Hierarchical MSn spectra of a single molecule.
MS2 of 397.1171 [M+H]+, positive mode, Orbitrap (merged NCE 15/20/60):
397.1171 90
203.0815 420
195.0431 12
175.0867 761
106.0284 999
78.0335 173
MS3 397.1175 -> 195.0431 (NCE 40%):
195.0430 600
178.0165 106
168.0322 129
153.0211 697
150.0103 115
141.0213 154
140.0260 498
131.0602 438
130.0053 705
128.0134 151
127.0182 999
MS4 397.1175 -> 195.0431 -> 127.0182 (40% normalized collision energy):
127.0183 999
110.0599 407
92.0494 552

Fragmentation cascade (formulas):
C19H18ClN6O2+ -(C11H10N2O2)-> C8H8ClN4+
Which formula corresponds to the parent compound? C19H17ClN6O2
Name: N-[1-(3-chloropyridin-2-yl)-1H-pyrazol-3-yl]-1-(pyridine-4-carbonyl)pyrrolidine-2-carboxamide
Resolved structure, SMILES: O=C(Nc1ccn(-c2ncccc2Cl)n1)C1CCCN1C(=O)c1ccncc1
